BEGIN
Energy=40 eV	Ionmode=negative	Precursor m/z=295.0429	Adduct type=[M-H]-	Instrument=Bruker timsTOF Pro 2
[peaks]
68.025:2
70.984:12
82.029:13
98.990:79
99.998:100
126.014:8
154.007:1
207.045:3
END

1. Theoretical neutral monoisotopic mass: 296.0499
2. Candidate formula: C12H13ClN4OS
3. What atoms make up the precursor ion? C12H12ClN4OS-
4. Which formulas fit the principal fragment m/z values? 126.014 C4H4N3S-; 99.998 C2H2N3S-; 98.990 C4H3OS-; 82.029 C4H4NO-
5. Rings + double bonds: 8
6. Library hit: N-[(4-chlorophenyl)methyl]-2-(4H-1,2,4-triazol-3-ylsulfanyl)propanamide
7. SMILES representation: CC(Sc1nnc[nH]1)C(=O)NCc1ccc(Cl)cc1
